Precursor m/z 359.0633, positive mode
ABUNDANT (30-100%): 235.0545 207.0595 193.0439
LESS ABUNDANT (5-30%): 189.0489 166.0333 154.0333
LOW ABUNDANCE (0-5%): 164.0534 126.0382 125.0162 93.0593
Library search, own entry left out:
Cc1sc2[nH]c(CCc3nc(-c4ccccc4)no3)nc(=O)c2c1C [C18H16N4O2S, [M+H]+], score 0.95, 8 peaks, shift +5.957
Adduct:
[M+H]+
Determine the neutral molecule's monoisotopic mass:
358.0558
Which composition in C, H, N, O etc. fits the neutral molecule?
C16H14N4O2S2
Can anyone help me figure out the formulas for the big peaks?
207.0595 C10H11N2OS+; 193.0439 C9H9N2OS+; 189.0489 C10H9N2S+
Moieties:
thiophene, pyrimidine
Can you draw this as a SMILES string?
Cc1sc2[nH]c(CCc3nc(-c4ccsc4)no3)nc(=O)c2c1C
MS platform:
Bruker timsTOF Pro 2
CE:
40 eV
Collision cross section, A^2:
180.0
